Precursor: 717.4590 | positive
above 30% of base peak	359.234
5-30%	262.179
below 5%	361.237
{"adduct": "[2M+H]+", "formula": "C21H30N2O3", "fragments": "359.234 C21H31N2O3+, 262.179 C16H24NO2+", "smiles": "C12CC3CC(C1)CC(C(=O)NC(C(=O)NCc1ccoc1)C(C)C)(C2)C3", "instrument": "Bruker timsTOF Pro 2", "collision_energy": "20 eV", "ccs": "268.0"}
